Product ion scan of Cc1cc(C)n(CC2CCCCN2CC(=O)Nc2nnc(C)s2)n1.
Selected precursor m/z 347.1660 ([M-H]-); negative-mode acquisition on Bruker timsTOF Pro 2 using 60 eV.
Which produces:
Major (> 30 %): [274.1673,164.0835,95.0620]
Moderate (5–30 %): [274.1790,178.0973,136.0512]
Minor (≤ 5 %): [178.1007,134.0751]
